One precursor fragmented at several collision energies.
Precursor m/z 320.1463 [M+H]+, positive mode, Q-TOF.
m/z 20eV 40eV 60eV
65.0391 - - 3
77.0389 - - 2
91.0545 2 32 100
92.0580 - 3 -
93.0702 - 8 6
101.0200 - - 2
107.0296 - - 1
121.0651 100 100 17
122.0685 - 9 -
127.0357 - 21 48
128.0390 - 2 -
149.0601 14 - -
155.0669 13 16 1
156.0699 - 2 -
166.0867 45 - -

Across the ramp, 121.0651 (C8H9O+) is the base peak at the low end and 91.0545 (C7H7+) at the high end.
- Top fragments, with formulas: 166.0867 C9H12NO2+; 155.0669 C9H9F2+; 149.0601 C9H9O2+; 121.0651 C8H9O+; 91.0545 C7H7+
- Neutral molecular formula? C18H19F2NO2
- Report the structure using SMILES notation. COc1ccccc1CC(=O)NC(C)(C)c1ccc(F)c(F)c1
- Annotated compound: N-[2-(3,4-difluorophenyl)propan-2-yl]-2-(2-methoxyphenyl)acetamide
